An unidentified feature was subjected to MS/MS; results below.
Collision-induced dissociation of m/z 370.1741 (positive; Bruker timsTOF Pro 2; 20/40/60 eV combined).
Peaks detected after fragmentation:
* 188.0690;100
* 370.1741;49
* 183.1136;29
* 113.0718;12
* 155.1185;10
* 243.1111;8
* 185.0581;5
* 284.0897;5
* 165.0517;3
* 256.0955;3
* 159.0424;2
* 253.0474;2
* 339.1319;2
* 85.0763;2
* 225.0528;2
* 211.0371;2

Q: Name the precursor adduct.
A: [M+H]+
Q: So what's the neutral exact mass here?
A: 369.1664
Q: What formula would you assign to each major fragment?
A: 284.0897 C14H13F3NO2+; 243.1111 C12H14F3N2+; 188.0690 C9H9F3N+; 185.0581 C10H8F3+; 183.1136 C9H15N2O2+; 155.1185 C8H15N2O+; 113.0718 C5H9N2O+
Q: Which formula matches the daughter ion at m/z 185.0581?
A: C10H8F3+
Q: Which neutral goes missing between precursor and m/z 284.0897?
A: C4H10N2
Q: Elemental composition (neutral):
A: C18H22F3N3O2
Q: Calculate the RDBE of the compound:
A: 8
Q: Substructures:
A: amide; lactam; secondary amine; benzene ring; piperazine; trifluoromethyl
Q: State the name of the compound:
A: 1-methyl-5-(piperazine-1-carbonyl)-6-[4-(trifluoromethyl)phenyl]piperidin-2-one
Q: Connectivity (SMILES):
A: CN1C(=O)CCC(C(=O)N2CCNCC2)C1c1ccc(C(F)(F)F)cc1
